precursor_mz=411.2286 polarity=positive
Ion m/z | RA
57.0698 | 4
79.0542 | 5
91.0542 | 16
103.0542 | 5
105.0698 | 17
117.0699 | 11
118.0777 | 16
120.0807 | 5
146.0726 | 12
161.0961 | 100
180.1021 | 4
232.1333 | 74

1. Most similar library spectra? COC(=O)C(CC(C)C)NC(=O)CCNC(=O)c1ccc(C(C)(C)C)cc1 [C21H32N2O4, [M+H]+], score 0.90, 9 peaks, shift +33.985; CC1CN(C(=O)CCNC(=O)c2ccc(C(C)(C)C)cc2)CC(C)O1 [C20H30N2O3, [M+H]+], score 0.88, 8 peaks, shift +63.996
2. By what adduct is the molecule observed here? [M+H]+
3. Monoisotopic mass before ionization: 410.2206
4. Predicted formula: C24H30N2O4
5. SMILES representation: COC(=O)C(Cc1ccccc1)NC(=O)CCNC(=O)c1ccc(C(C)(C)C)cc1
6. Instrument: Orbitrap ID-X, MSn scans merged into one pseudo-MS2
7. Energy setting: stepped or merged NCE 20/30/40/60
